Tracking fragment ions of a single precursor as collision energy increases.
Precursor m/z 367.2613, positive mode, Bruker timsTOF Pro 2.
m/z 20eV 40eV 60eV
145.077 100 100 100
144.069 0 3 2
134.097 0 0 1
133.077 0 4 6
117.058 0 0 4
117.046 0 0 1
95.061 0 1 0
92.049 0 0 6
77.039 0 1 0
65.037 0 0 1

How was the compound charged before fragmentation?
[M+H]+
Give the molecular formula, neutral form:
C21H30N6
Proposed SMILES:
N1(C)CCCC(CN(C)Cc2cnc3c(C)cccn23)C1c1cnn(C)c1
